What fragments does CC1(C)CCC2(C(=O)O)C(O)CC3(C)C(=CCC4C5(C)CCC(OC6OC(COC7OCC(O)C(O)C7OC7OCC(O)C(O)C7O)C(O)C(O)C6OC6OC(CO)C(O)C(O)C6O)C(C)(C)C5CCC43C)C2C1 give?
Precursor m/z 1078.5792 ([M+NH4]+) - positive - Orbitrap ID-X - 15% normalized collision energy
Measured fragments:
s [30-100%]: [265.0919 [C10H17O8+] 295.1030 [C11H19O9+] 325.1135 [C12H21O10+] 427.1455]
m [5-30%]: [259.0816 [C11H15O7+] 437.3419 [C30H45O2+] 455.3531 [C30H47O3+] 457.1556]
